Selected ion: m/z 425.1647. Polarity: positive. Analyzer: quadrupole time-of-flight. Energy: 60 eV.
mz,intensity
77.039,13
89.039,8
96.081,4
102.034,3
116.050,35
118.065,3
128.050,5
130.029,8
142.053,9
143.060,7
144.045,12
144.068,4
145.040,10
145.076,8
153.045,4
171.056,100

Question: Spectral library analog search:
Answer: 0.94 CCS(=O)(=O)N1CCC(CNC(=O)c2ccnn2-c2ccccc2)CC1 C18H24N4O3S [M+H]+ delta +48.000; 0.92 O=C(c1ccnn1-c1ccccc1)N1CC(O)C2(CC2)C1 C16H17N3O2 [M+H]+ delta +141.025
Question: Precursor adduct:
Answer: [M+H]+
Question: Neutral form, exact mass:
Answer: 424.1569
Question: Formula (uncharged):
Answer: C22H24N4O3S
Question: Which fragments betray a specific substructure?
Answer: 77.039 = phenyl
Question: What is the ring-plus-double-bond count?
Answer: 13
Question: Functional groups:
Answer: amide; sulfonamide; benzene ring; piperidine; pyrazole
Question: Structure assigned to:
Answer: N-{[1-(benzenesulfonyl)piperidin-4-yl]methyl}-1-phenyl-1H-pyrazole-5-carboxamide
Question: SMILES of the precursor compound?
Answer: O=C(NCC1CCN(S(=O)(=O)c2ccccc2)CC1)c1ccnn1-c1ccccc1
